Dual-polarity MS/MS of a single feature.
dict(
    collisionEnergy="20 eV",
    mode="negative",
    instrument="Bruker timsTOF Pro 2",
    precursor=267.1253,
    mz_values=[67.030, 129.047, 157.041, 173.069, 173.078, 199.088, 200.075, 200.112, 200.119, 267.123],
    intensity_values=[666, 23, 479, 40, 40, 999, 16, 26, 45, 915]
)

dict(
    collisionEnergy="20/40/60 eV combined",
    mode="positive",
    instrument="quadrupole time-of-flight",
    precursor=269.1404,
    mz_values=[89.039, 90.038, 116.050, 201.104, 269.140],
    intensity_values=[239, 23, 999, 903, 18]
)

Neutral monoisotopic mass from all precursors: 268.1326 from 267.1253 as [M-H]-, 268.1331 from 269.1404 as [M+H]+.
formula: C15H16N4O
fragments: from the [M-H]- precursor, 199.088 C12H11N2O-, 157.041 C9H5N2O-, 67.030 C3H3N2-
smiles: N#Cc1ccc(CNC(=O)CCCn2ccnc2)cc1
name: N-[(4-cyanophenyl)methyl]-4-(1H-imidazol-1-yl)butanamide
